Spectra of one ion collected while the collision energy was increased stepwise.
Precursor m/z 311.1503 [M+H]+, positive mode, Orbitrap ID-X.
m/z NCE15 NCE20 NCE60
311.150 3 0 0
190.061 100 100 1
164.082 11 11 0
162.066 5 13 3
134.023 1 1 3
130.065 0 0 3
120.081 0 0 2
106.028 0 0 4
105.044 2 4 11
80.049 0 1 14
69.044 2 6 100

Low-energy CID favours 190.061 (C9H8N3O2+), whereas high-energy CID favours 69.044 (C3H5N2+).
- Key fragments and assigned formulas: 190.061 C9H8N3O2+; 164.082 C8H10N3O+; 162.066 C8H8N3O+; 105.044 C6H5N2+; 80.049 C5H6N+; 69.044 C3H5N2+
- Molecular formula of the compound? C17H18N4O2
- Deduced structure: CCc1ccccc1NC(=O)c1cccn1Cc1noc(C)n1
